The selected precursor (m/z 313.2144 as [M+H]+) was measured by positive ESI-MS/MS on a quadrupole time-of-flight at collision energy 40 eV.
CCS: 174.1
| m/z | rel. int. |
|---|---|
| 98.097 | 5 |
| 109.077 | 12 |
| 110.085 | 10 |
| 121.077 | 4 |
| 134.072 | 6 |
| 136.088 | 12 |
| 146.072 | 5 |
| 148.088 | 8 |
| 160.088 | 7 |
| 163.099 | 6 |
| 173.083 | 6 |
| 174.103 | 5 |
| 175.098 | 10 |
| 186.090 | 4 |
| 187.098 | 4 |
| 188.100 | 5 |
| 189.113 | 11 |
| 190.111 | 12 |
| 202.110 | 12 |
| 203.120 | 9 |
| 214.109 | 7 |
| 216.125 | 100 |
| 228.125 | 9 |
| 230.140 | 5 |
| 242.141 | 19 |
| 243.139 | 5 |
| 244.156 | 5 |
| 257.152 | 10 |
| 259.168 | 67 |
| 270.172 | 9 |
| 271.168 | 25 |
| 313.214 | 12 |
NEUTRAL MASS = 312.2062
FRAGMENTS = 271.168 C14H19N6+; 259.168 C13H19N6+; 216.125 C11H14N5+
FORMULA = C17H24N6
RDBE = 9
SMILES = n1c(C)cc(C)n1-c1cncc(N2CCN(CC3CC3)CC2)n1
